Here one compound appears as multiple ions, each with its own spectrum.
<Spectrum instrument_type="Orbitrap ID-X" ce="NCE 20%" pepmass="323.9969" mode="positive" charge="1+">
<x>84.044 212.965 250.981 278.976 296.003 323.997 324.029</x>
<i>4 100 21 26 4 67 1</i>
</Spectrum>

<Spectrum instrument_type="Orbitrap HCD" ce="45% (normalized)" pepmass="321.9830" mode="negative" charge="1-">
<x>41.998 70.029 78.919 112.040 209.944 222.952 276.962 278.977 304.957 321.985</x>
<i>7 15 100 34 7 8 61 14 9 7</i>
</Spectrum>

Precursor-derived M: 322.9896 from 323.9969 as [M+H]+, 322.9903 from 321.9830 as [M-H]-.
Proposed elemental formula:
C12H10BrN3O3
Write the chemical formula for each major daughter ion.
from the [M-H]- precursor, 278.977 C11H8BrN2O2-; 276.962 C11H6BrN2O2-; 112.040 C5H6NO2-; 78.919 Br-; 70.029 C3H4NO-
Resolved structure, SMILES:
O=C1CCC(N2Cc3cc(Br)cnc3C2=O)C(=O)N1
